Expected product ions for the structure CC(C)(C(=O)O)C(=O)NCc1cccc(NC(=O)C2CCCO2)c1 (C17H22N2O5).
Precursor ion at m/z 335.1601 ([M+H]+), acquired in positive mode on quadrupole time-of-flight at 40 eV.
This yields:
dominant at m/z 176.1075.
intermediate at m/z 106.0659, 108.0814, 130.0663, 134.0605, 143.0729, 148.0761, 158.0971, 160.0754.
minor at m/z 71.0499, 91.0544, 120.0813, 131.0854, 132.0818, 149.0720, 204.1027.
Collision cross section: 179.1
